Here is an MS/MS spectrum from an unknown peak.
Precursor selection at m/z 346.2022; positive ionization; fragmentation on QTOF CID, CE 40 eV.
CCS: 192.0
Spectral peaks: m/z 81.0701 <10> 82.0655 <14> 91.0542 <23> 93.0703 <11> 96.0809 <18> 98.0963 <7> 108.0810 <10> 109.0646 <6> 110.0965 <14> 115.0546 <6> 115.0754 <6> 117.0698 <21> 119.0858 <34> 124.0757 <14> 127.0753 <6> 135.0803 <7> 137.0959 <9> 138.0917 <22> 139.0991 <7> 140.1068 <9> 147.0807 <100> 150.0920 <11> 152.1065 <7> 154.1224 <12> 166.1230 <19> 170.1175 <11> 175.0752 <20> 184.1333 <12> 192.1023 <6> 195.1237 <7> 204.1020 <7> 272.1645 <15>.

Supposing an [M+H]+ ion, M works out to 346.2022 - 1.0073 = 345.1949 Da.
Candidates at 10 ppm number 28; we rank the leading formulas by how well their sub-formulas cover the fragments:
C20H27NO4 +2.7 ppm, 100%
C18H24FN5O -4.5 ppm, 96%
C13H27N7O2S +0.7 ppm, 93%
C14H28N5O3P +5.6 ppm, 93%
Going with C20H27NO4 here - most fragments fit it, +2.7 ppm off, RDBE 8.
Observed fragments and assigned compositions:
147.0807 C10H11O+, loss of C10H17NO3
138.0917 C8H12NO+, loss of C12H16O3
119.0858 C9H11+, loss of C11H17NO4
117.0698 C9H9+, loss of C11H19NO4
91.0542 C7H7+, loss of C13H21NO4; benzyl/tropylium
Pieces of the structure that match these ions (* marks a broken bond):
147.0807 *COc1ccc2c(c1)CCC2
119.0858 *c1ccc2c(c1)CCC2
117.0698 *c1ccc2c(c1)CCC2
Spectrum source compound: O=C(COc1ccc2c(c1)CCC2)N1CCC2(CC1)CC(O)CCO2, C20H27NO4.
